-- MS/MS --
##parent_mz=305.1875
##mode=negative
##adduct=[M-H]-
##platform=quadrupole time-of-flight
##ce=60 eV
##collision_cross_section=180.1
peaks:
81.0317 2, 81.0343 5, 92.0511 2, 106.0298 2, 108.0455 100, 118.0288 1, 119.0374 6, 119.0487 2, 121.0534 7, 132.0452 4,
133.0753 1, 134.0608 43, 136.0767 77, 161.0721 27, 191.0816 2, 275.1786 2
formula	C17H26N2O3
smiles	CCCC1(CO)CCN(C(=O)c2cc(C)c(CC)nc2O)C1
name	6-ethyl-3-[3-(hydroxymethyl)-3-propylpyrrolidine-1-carbonyl]-5-methylpyridin-2-ol
